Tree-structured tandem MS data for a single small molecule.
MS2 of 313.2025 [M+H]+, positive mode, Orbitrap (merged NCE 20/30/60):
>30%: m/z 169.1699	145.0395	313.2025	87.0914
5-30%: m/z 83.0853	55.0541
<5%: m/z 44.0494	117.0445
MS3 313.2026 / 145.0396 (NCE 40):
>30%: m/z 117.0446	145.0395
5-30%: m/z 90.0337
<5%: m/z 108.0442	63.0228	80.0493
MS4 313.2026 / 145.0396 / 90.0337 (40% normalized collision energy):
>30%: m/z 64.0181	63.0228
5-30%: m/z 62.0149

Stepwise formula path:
C18H25N4O+, minus C10H20N2 gives C8H5N2O+, minus C2HNO gives C6H4N+
Q: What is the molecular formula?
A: C18H24N4O
Q: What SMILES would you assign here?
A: O=C(c1c[nH]c2ncccc12)N1CCN(C2CCCCC2)CC1
Q: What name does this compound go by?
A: 1-CYCLOHEXYL-4-{1H-PYRROLO[2,3-B]PYRIDINE-3-CARBONYL}PIPERAZINE
